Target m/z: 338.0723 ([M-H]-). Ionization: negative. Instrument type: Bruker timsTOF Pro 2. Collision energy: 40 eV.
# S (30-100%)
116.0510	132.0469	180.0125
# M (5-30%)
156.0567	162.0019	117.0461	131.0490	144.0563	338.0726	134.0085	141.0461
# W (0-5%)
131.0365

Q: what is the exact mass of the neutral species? 339.0790
Best-matching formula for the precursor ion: C16H12N5O2S-
Dominant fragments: 180.0125 C8H6NO2S-, 162.0019 C8H4NOS-, 134.0085 C7H4NS-, 116.0510 C8H6N-
m/z 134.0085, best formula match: C7H4NS-
Which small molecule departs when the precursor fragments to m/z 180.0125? C8H6N4
Neutral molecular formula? C16H13N5O2S
Rings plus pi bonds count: 13
Functional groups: aniline nitrogen; nitrile; sulfonamide; benzene ring
Putative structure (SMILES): Cc1cc(C#N)ccc1S(=O)(=O)Nc1ncn(-c2ccccc2)n1
